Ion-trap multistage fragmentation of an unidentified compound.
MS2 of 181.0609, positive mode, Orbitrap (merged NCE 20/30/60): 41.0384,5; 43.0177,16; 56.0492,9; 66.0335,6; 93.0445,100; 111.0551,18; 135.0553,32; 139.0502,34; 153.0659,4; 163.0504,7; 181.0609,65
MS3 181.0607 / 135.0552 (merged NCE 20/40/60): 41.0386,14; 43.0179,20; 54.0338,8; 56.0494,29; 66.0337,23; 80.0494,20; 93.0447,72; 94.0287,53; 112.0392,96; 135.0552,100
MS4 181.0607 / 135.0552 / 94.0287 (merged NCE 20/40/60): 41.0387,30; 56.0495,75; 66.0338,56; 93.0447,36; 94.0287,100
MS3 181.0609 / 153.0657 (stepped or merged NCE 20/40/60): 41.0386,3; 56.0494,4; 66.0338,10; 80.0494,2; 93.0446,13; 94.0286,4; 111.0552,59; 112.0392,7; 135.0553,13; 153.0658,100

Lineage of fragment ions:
C8H9N2O3+, minus CH2O2 gives C7H7N2O+, minus C2H3N gives C5H4NO+
C8H9N2O3+, minus CO gives C7H9N2O2+
- Adduct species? [M+H]+
- Identify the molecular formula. C8H8N2O3
- Which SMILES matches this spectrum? CC(=O)Nc1cccc(C(=O)O)n1
- Compound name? 6-Acetamidopicolinic acid
